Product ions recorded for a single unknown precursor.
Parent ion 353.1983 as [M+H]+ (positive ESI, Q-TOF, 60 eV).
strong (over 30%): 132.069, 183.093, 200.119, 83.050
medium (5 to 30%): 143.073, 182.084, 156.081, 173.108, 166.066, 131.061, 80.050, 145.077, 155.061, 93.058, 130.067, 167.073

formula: C20H24N4O2
smiles: CC1CC1C(=O)NCCC(=O)Nc1c2c(nn1-c1ccccc1)CCC2
